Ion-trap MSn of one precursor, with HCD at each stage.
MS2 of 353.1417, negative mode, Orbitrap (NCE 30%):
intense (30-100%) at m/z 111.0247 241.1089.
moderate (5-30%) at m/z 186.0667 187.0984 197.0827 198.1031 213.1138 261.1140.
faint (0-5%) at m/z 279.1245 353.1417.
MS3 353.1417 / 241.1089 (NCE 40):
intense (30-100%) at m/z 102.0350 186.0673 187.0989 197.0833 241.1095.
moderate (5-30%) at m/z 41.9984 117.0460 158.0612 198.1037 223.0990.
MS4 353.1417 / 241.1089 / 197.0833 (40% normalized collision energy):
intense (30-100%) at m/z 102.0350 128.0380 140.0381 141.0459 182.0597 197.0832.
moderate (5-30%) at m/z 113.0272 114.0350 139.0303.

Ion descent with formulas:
C19H18FN4O2-, minus C6H5FO gives C13H13N4O-, minus C2H4O gives C11H9N4-
Q: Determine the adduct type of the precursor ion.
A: [M-H]-
Q: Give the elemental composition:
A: C19H19FN4O2
Q: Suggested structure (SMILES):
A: CCc1nc(-c2ccccc2NC(=O)C(C)Oc2ccccc2F)n[nH]1
